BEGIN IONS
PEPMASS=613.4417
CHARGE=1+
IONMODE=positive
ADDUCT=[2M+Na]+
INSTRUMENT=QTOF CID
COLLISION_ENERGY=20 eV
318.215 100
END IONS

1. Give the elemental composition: C16H29N3O2
2. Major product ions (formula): 318.215 C16H29N3NaO2+
3. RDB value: 4
